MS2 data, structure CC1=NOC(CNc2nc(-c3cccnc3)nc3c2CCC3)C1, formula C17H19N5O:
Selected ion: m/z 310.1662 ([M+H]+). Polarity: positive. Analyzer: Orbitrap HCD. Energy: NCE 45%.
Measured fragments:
107.0601=2 / 121.0757=2 (C7H9N2+) / 146.0709=4 (C8H8N3+) / 213.1134=23 (C12H13N4+) / 225.1135=11 (C13H13N4+) / 226.1220=3 / 239.1290=2 (C14H15N4+) / 253.1447=100 (C15H17N4+) / 255.1240=6 (C14H15N4O+) / 292.1558=2 (C17H18N5+) / 310.1658=2 (C17H20N5O+)
